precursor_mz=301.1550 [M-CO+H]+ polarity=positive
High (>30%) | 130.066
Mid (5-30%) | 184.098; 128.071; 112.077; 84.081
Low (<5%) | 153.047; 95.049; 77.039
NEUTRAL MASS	328.1423
CANDIDATE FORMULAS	C18H20N2O4 (+1.0 ppm), C10H24N4O6S (+3.0 ppm), C15H27ClF2OS (-3.9 ppm), C14H16N8O2 (+9.2 ppm); 51 CHNOPSFCl formulas within 10 ppm
FORMULA	C18H20N2O4
RDBE	10
SMILES	N1(C(=O)CCc2ncc(-c3ccccc3)o2)CCCC(C(=O)O)C1
INSTRUMENT	Bruker timsTOF Pro 2
COLLISION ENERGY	40 eV
CCS	168.0
